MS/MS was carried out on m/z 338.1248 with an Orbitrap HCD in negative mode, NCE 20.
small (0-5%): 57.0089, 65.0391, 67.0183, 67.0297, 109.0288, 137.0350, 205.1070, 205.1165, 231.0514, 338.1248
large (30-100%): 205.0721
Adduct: [M-H]-
Candidate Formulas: C12H18ClN9O (-0.6 ppm), C16H21NO7 (+0.8 ppm), C17H17N5O3 (-3.1 ppm), C11H22ClF4N3O2 (-4.7 ppm); 25 CHNOPSFCl formulas within 5 ppm
Formula: C17H17N5O3
Smiles: Cc1ccc(NC(=O)NNC(=O)c2ccc(Cn3cccn3)o2)cc1
Name: N-(4-methylphenyl)-2-[5-(1H-pyrazol-1-ylmethyl)-2-furoyl]hydrazinecarboxamide
